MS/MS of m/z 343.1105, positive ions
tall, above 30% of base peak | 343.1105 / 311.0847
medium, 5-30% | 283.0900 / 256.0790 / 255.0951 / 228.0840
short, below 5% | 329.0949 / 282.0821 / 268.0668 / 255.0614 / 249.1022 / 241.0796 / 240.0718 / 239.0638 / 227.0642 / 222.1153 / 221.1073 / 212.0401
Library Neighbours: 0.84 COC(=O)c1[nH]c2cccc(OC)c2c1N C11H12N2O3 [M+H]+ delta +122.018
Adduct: [M+H]+
Formula: C18H18N2O3S
Precursor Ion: C18H19N2O3S+
Fragments: 311.0847 C17H15N2O2S+; 256.0790 C15H14NOS+; 255.0951 C15H15N2S+
Smiles: COC(=O)c1sc2nc3c(c(-c4ccc(C)o4)c2c1N)CCCC3
Instrument: Orbitrap ID-X
Collision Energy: NCE 20/45/60 merged
